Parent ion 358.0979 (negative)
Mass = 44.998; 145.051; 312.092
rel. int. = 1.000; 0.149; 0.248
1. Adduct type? [M+HCOO]-
2. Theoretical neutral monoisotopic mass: 313.0997
3. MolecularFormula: C15H15N5OS
4. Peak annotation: 312.092 C15H14N5OS-, 145.051 C7H5N4-
5. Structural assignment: C(CNC(=O)Cc1ccsc1)n1ccc(-c2cnccn2)n1
6. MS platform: Orbitrap ID-X
7. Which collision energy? NCE 20%
